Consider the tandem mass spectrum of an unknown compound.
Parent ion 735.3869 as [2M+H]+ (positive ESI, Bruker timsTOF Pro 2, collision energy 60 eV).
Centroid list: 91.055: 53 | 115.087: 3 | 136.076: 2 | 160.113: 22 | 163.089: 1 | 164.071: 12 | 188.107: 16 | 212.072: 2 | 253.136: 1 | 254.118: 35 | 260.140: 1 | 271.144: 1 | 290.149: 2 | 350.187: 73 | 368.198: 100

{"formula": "C21H25N3O3", "smiles": "CC(C)c1cc(C(=O)NC2CCCN(Cc3ccccc3)C2=O)cc(O)n1"}
